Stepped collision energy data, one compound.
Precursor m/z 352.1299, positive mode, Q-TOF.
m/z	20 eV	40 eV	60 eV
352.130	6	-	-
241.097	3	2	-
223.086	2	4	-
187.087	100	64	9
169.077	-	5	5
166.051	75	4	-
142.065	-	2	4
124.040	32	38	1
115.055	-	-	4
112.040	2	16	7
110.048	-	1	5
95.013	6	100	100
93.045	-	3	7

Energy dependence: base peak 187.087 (C11H11N2O+) at low CE -> 95.013 (C5H3O2+) at high CE.
ADDUCT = [M+H]+
FRAGMENTS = 187.087 C11H11N2O+; 166.051 C8H8NO3+; 124.040 C6H6NO2+; 112.040 C5H6NO2+; 95.013 C5H3O2+
FORMULA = C19H17N3O4
SMILES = O=C(CCNC(=O)c1ccco1)Nc1cccnc1Oc1ccccc1
